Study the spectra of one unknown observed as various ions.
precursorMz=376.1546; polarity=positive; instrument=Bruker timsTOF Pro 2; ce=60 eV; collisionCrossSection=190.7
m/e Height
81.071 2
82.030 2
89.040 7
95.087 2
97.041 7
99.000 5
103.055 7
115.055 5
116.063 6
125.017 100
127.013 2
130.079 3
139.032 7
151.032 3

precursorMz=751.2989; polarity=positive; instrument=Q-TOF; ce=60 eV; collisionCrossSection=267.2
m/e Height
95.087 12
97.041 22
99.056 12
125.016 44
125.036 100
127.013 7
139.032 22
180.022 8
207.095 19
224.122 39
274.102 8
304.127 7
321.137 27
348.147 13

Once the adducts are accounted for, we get 375.1473 from 376.1546 as [M+H]+; 375.1458 from 751.2989 as [2M+H]+.
{"formula": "C18H22ClN5O2", "fragments": "from the [M+H]+ precursor, 139.032 C8H8Cl+, 125.017 C7H6Cl+, 116.063 C9H8+, 103.055 C8H7+, 89.040 C7H5+", "smiles": "NC(=O)Cn1cc(C(=O)NCC2(c3cccc(Cl)c3)CCCCC2)nn1"}
